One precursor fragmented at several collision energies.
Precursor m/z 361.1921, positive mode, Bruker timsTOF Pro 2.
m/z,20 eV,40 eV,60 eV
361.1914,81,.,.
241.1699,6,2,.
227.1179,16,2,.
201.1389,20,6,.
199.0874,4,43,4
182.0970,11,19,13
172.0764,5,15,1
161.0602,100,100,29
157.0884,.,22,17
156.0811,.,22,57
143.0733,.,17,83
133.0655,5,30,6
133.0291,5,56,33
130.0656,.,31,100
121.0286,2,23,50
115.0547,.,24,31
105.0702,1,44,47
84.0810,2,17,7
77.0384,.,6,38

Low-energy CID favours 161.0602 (C10H9O2+), whereas high-energy CID favours 130.0656 (C9H8N+).
- The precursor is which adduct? [M+H]+
- Label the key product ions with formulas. 227.1179 C14H15N2O+; 201.1389 C13H17N2+; 199.0874 C12H11N2O+; 182.0970 C13H12N+; 172.0764 C11H10NO+; 161.0602 C10H9O2+; 157.0884 C11H11N+; 156.0811 C11H10N+
- What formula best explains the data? C23H24N2O2
- Structure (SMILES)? C=CCOc1ccccc1C(=O)N1CCC(c2c[nH]c3ccccc23)CC1
- Identified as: 3-{1-[2-(prop-2-en-1-yloxy)benzoyl]piperidin-4-yl}-1H-indole
